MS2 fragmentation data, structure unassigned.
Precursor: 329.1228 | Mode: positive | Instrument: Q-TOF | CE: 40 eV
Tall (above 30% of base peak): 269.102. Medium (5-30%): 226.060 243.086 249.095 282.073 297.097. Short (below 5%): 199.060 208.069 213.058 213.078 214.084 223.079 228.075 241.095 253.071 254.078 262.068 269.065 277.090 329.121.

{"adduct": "[M+H]+", "neutral_mass": "328.1147", "precursor_ion": "C14H16F3N4O2+", "formula": "C14H15F3N4O2", "smiles": "COC(C)C(=O)Nc1cc(-c2n[nH]c(C)n2)cc(C(F)(F)F)c1", "name": "2-methoxy-N-[3-(5-methyl-1H-1,2,4-triazol-3-yl)-5-(trifluoromethyl)phenyl]propanamide"}
